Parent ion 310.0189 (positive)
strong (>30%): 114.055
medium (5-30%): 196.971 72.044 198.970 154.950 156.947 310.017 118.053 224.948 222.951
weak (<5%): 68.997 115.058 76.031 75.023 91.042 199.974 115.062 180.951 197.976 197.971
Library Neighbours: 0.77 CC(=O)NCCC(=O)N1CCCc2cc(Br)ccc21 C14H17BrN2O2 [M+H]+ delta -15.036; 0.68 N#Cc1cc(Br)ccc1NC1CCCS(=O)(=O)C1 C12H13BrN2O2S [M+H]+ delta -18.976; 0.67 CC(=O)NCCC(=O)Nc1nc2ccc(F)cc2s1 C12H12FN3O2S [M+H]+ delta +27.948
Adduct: [M+H]+
Formula: C12H12BrN3O2
Fragments: 222.951 C8H4BrN2O+, 196.971 C7H6BrN2+, 154.950 C6H4Br+, 118.053 C7H6N2+, 72.044 C3H6NO+
Smiles: CCNC(=O)Cc1nc(-c2cccc(Br)c2)no1
Instrument: Bruker timsTOF Pro 2
Collision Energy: stepped 20/40/60 eV
Ccs: 163.4
